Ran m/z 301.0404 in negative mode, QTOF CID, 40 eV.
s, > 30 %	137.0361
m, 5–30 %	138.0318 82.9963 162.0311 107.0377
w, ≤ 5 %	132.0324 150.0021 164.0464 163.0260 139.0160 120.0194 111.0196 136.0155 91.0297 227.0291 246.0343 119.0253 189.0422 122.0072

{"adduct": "[M-H]-", "formula": "C13H10N4O3S", "smiles": "O=[N+]([O-])c1ccc(NCc2coc(-c3cccs3)n2)nc1"}
